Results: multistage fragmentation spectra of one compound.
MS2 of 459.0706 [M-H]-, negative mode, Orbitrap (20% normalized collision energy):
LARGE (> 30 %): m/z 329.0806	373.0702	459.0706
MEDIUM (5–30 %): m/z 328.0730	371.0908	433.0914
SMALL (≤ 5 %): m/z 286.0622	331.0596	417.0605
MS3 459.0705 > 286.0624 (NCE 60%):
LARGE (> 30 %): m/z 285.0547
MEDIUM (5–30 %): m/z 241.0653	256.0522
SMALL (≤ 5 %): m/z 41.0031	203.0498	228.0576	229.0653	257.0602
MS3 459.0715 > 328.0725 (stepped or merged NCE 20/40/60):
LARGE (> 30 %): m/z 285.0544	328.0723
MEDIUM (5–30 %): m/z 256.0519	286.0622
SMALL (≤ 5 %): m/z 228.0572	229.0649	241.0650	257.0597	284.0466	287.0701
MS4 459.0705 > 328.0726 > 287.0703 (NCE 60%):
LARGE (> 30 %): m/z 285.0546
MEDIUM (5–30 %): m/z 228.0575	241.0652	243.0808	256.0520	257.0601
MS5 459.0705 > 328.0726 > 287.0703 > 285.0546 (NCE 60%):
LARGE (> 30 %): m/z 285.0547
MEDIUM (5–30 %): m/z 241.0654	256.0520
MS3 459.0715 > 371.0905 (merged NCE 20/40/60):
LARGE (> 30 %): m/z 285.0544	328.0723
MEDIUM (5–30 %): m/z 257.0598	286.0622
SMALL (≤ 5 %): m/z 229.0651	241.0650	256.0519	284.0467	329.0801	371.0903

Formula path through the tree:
C25H15O9- -(C4H3O5)-> C21H12O4- -(C2HO)-> C19H11O3- -(H2)-> C19H9O3-
C25H15O9- -(C2O4)-> C23H15O5-
{"formula": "C25H16O9", "class": "Organoheterocyclic compounds > Benzopyrans > 1-benzopyrans", "smiles": "CC(=O)Oc1ccc2c(c1)Oc1cc(OC(C)=O)ccc1C21OC(=O)c2cc(C(=O)O)ccc21", "name": "5-Carboxyfluorescein diacetate"}
